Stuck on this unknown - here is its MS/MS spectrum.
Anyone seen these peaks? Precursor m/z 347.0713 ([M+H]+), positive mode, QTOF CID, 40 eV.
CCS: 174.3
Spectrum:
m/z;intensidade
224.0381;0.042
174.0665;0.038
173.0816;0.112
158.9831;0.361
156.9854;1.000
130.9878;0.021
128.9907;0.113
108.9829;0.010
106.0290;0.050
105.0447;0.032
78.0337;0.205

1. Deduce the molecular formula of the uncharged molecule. C16H12ClFN4O2
2. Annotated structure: O=C(NCCc1noc(-c2ccccn2)n1)c1cc(Cl)ccc1F
